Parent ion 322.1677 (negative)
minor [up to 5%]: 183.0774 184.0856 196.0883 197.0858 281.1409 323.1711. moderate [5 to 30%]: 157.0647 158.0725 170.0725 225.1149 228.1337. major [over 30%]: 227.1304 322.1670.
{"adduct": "[M-H]-", "neutral_mass": "323.1746", "candidate_formulas": "C18H21N5O (+1.1 ppm), C15H22FN5O2 (-2.4 ppm), C18H29NS2 (+2.6 ppm), C15H25N5OS (-9.3 ppm), C18H26FNOS (+9.5 ppm); 22 CHNOPSFCl formulas within 10 ppm", "formula": "C18H21N5O", "fragments": "227.1304 C13H15N4-, 225.1149 C13H13N4-, 170.0725 C10H8N3-, 158.0725 C9H8N3-", "groups": "tertiary amine, benzene ring, piperidine", "name": "1-[(3-methyl-1,2-oxazol-4-yl)methyl]-3-(5-phenyl-1H-1,2,4-triazol-3-yl)piperidine", "smiles": "Cc1nocc1CN1CCCC(c2n[nH]c(-c3ccccc3)n2)C1", "instrument": "Bruker timsTOF Pro 2", "collision_energy": "stepped 20/40/60 eV", "ccs": "184.4"}
